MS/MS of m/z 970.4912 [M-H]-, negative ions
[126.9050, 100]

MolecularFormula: C20H4Cl4I4O5
Calculated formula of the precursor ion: C20H3Cl4I4O5-
Indicative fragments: 126.9050 = iodide
What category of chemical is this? Organoheterocyclic compounds > Benzopyrans > 1-benzopyrans
Identified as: Rose Bengal lactone
What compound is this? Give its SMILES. O=C1OC2(c3cc(I)c(O)c(I)c3Oc3c2cc(I)c(O)c3I)c2c(Cl)c(Cl)c(Cl)c(Cl)c21
MS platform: Orbitrap ID-X
CE: NCE 30%
